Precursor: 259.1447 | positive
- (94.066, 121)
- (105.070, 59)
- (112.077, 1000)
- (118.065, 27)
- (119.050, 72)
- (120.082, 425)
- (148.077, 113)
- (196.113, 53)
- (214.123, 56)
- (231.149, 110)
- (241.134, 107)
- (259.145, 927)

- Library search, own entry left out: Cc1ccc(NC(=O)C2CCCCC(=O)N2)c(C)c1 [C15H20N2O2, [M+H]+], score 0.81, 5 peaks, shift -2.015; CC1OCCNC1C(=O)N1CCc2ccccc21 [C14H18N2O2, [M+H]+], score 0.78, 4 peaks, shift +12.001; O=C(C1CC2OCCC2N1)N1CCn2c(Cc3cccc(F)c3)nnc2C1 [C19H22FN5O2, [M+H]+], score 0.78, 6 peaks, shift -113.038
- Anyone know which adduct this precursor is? [M+H-CH3OH]+
- Monoisotopic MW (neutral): 290.1630
- Possible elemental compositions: C9H22N8OS (-0.3 ppm), C16H22N2O3 (+2.1 ppm), C15H27ClO3 (-4.3 ppm), C11H22F4N2O2 (+6.5 ppm); 14 CHNOPSFCl formulas within 10 ppm
- What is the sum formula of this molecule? C16H22N2O3
- Main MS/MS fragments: 231.149 C14H19N2O+, 148.077 C9H10NO+, 120.082 C8H10N+, 112.077 C6H10NO+, 94.066 C6H8N+
- How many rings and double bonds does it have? 7
- Substructure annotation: amide; methoxy; secondary amine; benzene ring; pyrrolidine
- Propose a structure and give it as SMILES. COCc1ccccc1CNC(=O)C1CC2OCCC2N1
- Instrument: Bruker timsTOF Pro 2
- Energy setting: 20 eV
- CCS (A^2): 154.1
